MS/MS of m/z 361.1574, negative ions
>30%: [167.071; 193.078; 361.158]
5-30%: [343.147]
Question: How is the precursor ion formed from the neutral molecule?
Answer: [M-H]-
Question: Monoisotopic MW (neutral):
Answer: 362.1642
Question: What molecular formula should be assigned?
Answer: C19H23FN2O4
Question: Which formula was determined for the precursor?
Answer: C19H22FN2O4-
Question: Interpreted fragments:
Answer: 343.147 C19H20FN2O3-, 193.078 C10H10FN2O-, 167.071 C9H11O3-
Question: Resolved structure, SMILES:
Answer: O=C(CC1(C(=O)O)CCCCC1)Nc1cc(N2CCCC2=O)ccc1F
Question: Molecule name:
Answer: 1-({[2-fluoro-5-(2-oxopyrrolidin-1-yl)phenyl]carbamoyl}methyl)cyclohexane-1-carboxylic acid
Question: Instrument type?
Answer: Bruker timsTOF Pro 2
Question: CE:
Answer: 20 eV
Question: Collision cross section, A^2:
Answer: 191.5
